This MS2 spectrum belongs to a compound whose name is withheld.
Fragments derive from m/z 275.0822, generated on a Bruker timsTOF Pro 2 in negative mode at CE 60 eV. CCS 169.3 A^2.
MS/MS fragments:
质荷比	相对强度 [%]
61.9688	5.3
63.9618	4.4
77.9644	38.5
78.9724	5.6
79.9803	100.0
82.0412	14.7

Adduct [M-H]- -> M = 275.0822 + 1.0073 = 276.0895 Da
Q: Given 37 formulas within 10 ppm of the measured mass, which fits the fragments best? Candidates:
C9H16N4O4S +0.9 ppm, 100%
C15H17O3P -7.4 ppm, 71%
C8H19F2N2O2PS +7.9 ppm, 97%
C7H15F3N4O2S +9.8 ppm, 100%
Parsimony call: C9H16N4O4S (+0.9 ppm, RDBE 4) beats C7H15F3N4O2S, which covers the fragments equally but needs more heteroatom kinds.
Taking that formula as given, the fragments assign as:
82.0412 C3H4N3-, loss of C6H11NO4S
79.9803 H2NO2S-, loss of C9H13N3O2
78.9724 HNO2S-, loss of C9H14N3O2
77.9644 NO2S-, loss of C9H15N3O2
61.9688 NOS-, loss of C9H15N3O3
Structural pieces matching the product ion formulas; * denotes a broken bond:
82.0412 *c1cnn(C)n1
79.9803 *NS(*)(=O)=O
78.9724 *NS(*)(=O)=O
77.9644 *NS(*)(=O)=O
The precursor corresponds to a C9H16N4O4S species with structure CC(C)CC(NS(=O)(=O)c1cnn(C)n1)C(=O)O.
